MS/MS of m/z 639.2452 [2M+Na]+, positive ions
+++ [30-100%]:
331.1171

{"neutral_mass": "308.1273", "formula": "C17H16N4O2", "fragments": "331.1171 C17H16N4NaO2+", "instrument": "Bruker timsTOF Pro 2", "collision_energy": "stepped 20/40/60 eV", "ccs": "251.2"}
